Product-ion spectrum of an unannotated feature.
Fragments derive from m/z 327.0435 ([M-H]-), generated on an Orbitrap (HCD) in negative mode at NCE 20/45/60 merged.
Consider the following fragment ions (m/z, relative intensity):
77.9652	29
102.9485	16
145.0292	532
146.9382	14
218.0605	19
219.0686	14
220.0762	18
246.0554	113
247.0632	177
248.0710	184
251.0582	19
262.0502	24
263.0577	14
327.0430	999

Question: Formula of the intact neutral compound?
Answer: C16H12N2O4S
Question: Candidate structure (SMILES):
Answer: c1(NC2=CC(=O)c3ccccc3C2=O)ccc(S(N)(=O)=O)cc1
